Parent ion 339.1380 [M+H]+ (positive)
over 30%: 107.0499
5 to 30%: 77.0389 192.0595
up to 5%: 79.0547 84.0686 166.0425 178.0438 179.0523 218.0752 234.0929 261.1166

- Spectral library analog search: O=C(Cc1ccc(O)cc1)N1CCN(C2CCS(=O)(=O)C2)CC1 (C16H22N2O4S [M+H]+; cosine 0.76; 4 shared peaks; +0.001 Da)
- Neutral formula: C16H22N2O4S
- What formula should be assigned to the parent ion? C16H23N2O4S+
- So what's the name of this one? 3-{4-[(3-hydroxyphenyl)methyl]piperazine-1-carbonyl}-1lambda6-thiolane-1,1-dione
- Candidate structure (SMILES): c1cc(O)cc(CN2CCN(C(=O)C3CCS(=O)(=O)C3)CC2)c1
- Instrument: Bruker timsTOF Pro 2
- Energy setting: 40 eV
- Collision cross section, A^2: 170.0
